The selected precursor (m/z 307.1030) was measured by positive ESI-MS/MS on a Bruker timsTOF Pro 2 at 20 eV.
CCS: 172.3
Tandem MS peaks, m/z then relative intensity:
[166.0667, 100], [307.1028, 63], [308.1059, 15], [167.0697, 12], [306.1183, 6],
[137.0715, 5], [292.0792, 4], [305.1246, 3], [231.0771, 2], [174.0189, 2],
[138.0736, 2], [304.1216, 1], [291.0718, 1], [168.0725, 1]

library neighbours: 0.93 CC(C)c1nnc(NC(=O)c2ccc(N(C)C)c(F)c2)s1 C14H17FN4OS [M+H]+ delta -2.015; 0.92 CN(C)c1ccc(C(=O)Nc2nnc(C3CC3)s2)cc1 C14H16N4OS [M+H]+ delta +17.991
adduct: [M+H]+
formula: C14H15FN4OS
precursor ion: C14H16FN4OS+
neutral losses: CH3 (a methyl radical) to 292.0792
groups: amide; aniline nitrogen; benzene ring; aryl fluoride
smiles: N(C)(C)c1ccc(C(=O)Nc2nnc(C3CC3)s2)cc1F
